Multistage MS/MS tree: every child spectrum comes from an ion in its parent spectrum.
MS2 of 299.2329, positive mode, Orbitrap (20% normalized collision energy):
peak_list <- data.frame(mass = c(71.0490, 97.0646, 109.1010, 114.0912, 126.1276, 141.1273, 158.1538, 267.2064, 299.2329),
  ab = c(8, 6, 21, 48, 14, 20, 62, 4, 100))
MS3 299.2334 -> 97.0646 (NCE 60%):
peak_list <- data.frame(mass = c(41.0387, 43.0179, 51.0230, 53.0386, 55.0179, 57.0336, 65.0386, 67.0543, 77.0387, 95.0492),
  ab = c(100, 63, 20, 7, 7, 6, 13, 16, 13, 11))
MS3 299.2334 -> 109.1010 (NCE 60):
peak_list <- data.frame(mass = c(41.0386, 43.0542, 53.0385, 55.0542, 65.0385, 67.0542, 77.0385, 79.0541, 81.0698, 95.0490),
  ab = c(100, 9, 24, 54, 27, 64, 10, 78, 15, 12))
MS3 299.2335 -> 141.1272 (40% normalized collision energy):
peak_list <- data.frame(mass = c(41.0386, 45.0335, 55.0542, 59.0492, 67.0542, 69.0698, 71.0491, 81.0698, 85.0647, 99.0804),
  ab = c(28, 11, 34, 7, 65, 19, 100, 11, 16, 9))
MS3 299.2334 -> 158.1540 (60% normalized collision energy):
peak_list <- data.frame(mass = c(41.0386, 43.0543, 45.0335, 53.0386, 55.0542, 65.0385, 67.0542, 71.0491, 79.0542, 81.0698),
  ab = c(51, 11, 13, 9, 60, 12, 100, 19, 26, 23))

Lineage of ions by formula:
C16H31N2O3+ -(C10H22N2O2)-> C6H9O+
C16H31N2O3+ -(C8H18N2O3)-> C8H13+
C16H31N2O3+ -(C7H14N2O2)-> C9H17O+
C16H31N2O3+ -(C7H11NO2)-> C9H20NO+
Adduct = [M+H]+
Formula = C16H30N2O3
Smiles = CCC1(CC)C(NC(=O)C(N)C2CCOCC2)CC1OC
